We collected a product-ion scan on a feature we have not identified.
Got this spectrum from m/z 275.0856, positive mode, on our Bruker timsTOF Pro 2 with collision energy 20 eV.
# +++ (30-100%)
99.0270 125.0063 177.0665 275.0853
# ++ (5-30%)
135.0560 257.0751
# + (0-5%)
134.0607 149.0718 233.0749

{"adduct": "[M+H]+", "neutral_mass": "274.0776", "precursor_ion": "C14H15N2O2S+", "fragments": "257.0751 C14H13N2OS+; 177.0665 C9H9N2O2+; 135.0560 C7H7N2O+; 125.0063 C6H5OS+; 99.0270 C5H7S+", "neutral_losses": "H2O (water) to 257.0751", "formula": "C14H14N2O2S", "rdbe": "9", "groups": "amide; benzene ring; thiophene", "smiles": "CC(=O)Nc1cccc(NC(=O)c2sccc2C)c1"}
